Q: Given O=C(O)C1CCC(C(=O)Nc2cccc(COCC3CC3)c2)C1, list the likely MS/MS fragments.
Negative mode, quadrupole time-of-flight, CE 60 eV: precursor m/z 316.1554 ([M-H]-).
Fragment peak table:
+++ (over 30%) | 103.0429 105.0586 106.0664 120.0457 176.1082
++ (5 to 30%) | 92.0505 104.0503 122.0605 132.0452 201.1162 216.1034
+ (up to 5%) | 187.1005
